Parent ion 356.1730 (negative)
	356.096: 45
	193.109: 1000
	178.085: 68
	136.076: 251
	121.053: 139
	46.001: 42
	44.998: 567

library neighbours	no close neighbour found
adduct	[M-H]-
neutral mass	357.1801
candidate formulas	C18H23N5O3 (+0.5 ppm), C13H23F4N5O2 (+4.2 ppm), C13H32ClN5S2 (+4.2 ppm); 23 CHNOPSFCl formulas within 5 ppm
formula	C18H23N5O3
precursor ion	C18H22N5O3-
fragments	193.109 C9H13N4O-; 178.085 C8H10N4O-; 136.076 C8H10NO-
smiles	COc1ccc(NC(=O)Nc2cnc(OC)nc2N2CCCC2)c(C)c1
instrument	Orbitrap ID-X
collision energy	NCE 15
